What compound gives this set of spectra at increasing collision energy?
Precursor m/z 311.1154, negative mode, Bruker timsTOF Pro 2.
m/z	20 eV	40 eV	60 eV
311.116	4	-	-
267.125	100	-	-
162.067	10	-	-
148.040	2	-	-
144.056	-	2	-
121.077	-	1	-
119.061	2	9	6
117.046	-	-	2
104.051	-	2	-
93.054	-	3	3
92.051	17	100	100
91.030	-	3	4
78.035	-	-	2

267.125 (C15H15N4O-) is most intense at low collision energy but is overtaken by 92.051 (C6H6N-) at high collision energy.
ADDUCT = [M-H]-
FORMULA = C16H16N4O3
SMILES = O=C(NC(Cc1ccncc1)C(=O)O)c1ccnc(C2CC2)n1
